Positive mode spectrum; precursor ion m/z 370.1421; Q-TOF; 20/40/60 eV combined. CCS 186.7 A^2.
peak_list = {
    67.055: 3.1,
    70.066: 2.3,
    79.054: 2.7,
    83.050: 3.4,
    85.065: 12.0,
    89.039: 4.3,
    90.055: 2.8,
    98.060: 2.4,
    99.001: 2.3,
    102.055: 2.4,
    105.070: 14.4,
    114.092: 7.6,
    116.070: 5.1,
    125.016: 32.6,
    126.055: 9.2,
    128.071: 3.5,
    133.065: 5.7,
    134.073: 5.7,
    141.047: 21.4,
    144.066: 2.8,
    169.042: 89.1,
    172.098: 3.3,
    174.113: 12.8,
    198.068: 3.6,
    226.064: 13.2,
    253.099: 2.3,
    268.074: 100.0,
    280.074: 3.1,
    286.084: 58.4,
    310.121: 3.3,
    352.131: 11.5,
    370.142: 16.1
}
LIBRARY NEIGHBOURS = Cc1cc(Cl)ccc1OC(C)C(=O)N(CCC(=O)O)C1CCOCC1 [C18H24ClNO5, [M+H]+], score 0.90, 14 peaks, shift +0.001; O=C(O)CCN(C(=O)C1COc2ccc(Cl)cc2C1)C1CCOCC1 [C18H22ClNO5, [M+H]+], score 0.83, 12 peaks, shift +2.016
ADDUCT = [M+H]+
FORMULA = C18H24ClNO5
PRECURSOR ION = C18H25ClNO5+
FRAGMENTS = 286.084 C13H17ClNO4+; 268.074 C13H15ClNO3+; 226.064 C11H13ClNO2+; 174.113 C8H16NO3+; 169.042 C9H10ClO+; 141.047 C8H10Cl+; 125.016 C7H6Cl+; 105.070 C8H9+
SMILES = Cc1cc(OC(C)C(=O)N(CCC(=O)O)C2CCOCC2)ccc1Cl
